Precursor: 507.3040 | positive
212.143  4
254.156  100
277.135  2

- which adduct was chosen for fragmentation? [2M+H]+
- What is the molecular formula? C14H20FNO2
- Enter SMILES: CC(=O)NC(COc1ccccc1F)C(C)(C)C
- Chemical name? N-[1-(2-fluorophenoxy)-3,3-dimethylbutan-2-yl]acetamide
- MS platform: Bruker timsTOF Pro 2
- Energy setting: 20 eV
- Collision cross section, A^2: 221.3
